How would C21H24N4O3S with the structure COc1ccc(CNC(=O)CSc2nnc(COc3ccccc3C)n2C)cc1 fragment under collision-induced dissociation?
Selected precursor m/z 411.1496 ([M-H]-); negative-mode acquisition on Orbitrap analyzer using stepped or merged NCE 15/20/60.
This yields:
107.0498 100 C7H7O-
114.0125 8 C3H4N3S-
234.0692 5
